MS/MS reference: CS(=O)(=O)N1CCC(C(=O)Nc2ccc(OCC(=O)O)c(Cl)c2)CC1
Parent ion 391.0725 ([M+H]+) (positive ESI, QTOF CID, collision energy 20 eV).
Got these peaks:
strong (>30%): 162.059 [C6H12NO2S+] 190.054 [C7H12NO3S+]
medium (5-30%): 108.012 [C2H6NO2S+]
weak (<5%): 391.074 [C15H20ClN2O6S+]
CCS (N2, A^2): 148.7
